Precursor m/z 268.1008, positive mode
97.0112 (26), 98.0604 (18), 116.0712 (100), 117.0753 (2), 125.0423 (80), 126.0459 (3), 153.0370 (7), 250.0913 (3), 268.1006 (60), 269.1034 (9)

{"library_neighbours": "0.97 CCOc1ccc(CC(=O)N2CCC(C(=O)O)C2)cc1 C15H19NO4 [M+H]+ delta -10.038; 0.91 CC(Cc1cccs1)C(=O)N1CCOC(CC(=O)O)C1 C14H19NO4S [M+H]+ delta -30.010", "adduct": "[M+H]+", "formula": "C13H17NO3S", "fragments": "250.0913 C13H16NO2S+; 153.0370 C8H9OS+; 125.0423 C7H9S+; 116.0712 C5H10NO2+; 98.0604 C5H8NO+; 97.0112 C5H5S+", "rdbe": "6", "groups": "carboxylic acid; amide; pyrrolidine; thiophene", "smiles": "CC(Cc1cccs1)C(=O)N1CCC(C(=O)O)C1", "instrument": "Bruker timsTOF Pro 2", "collision_energy": "20 eV", "ccs": "155.4"}
